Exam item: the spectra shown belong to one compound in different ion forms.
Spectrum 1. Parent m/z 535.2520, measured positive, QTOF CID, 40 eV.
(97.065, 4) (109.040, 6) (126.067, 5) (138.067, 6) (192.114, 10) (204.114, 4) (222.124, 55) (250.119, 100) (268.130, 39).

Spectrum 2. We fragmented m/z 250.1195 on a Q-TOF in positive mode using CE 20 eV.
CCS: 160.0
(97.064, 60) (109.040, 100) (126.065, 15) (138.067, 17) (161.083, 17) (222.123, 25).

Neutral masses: 267.1224 from 535.2520 as [2M+H]+; 267.1228 from 250.1195 as [M+H-H2O]+.
Chemical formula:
C12H17N3O4
Fragment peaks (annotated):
from the [2M+H]+ precursor, 268.130 C12H18N3O4+, 250.119 C12H16N3O3+, 222.124 C11H16N3O2+, 192.114 C10H14N3O+, 138.067 C6H8N3O+
SMILES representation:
Cc1cc(C(=O)NCC2(C(=O)O)CCOCC2)n[nH]1
